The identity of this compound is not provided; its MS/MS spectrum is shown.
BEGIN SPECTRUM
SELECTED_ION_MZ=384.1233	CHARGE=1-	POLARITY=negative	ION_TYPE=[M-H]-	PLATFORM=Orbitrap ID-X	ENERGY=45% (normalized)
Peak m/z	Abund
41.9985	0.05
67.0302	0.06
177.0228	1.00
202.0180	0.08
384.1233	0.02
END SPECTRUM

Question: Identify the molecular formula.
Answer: C19H20ClN5O2
Question: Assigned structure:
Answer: O=C(NC1CC(Cn2ccnc2)CC1O)c1cn[nH]c1-c1ccc(Cl)cc1
